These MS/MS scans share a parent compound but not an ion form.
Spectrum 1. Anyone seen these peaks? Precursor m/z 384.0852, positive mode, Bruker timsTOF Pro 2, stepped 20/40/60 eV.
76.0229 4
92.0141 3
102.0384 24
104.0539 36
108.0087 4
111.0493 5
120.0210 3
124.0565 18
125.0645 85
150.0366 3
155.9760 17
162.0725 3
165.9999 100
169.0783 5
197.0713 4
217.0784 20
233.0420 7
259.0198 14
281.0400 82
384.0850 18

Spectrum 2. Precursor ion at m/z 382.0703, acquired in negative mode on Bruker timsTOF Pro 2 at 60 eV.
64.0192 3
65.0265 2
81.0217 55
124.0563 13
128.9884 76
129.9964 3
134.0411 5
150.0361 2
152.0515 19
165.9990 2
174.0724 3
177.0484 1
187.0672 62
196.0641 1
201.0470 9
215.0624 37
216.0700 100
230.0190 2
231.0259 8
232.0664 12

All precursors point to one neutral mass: 383.0779 from 384.0852 as [M+H]+; 383.0776 from 382.0703 as [M-H]-.
{"formula": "C16H18FN3O3S2", "fragments": "from the [M+H]+ precursor, 281.0400 C12H10FN2O3S+; 165.9999 C4H8NO2S2+; 124.0565 C7H7FN+; 104.0539 C4H10NS+; 102.0384 C4H8NS+", "smiles": "Cc1ccc(F)cc1NC(=O)c1cc(S(=O)(=O)N2CCSCC2)c[nH]1"}
